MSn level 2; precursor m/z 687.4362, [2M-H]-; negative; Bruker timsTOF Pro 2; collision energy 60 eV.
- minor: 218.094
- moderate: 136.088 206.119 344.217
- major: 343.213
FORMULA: C19H28N4O2
GROUPS: amide; lactam; pyrazole
SMILES: Cc1c(C2CC2)n[nH]c1NC(=O)C1CC(=O)N(C2CCCCCC2)C1
